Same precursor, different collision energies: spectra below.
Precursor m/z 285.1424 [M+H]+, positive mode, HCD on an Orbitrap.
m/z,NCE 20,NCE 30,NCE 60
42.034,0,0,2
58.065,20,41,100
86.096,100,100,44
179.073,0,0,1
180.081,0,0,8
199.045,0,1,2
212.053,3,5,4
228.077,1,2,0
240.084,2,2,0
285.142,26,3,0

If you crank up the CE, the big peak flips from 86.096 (C5H12N+) to 58.065 (C3H8N+).
1. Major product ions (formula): 86.096 C5H12N+; 58.065 C3H8N+
2. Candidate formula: C17H20N2S
3. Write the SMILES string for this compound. CN(C)CCCN1c2ccccc2Sc2ccccc21
4. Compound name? promazine
